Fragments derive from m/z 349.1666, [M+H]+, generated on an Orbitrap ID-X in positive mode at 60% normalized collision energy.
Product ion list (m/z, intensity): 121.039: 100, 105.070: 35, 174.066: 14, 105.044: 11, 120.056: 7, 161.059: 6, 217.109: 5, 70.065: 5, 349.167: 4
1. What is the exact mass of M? 348.1586
2. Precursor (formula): C20H21N4O2+
3. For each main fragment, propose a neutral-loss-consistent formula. 217.109 C11H13N4O+, 174.066 C9H8N3O+, 161.059 C8H7N3O+, 121.039 C6H5N2O+, 120.056 C6H6N3+, 105.070 C8H9+, 105.044 C6H5N2+, 70.065 C4H8N+
4. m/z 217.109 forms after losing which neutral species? C9H8O
5. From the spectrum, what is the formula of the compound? C20H20N4O2
6. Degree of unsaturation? 13
7. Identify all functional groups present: amide, benzene ring, pyridine, pyrrolidine
8. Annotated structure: Cc1ccccc1CC(=O)N1CCC(c2nc(-c3ccncc3)no2)C1
9. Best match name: 2-(2-METHYLPHENYL)-1-{3-[3-(PYRIDIN-4-YL)-1,2,4-OXADIAZOL-5-YL]PYRROLIDIN-1-YL}ETHAN-1-ONE
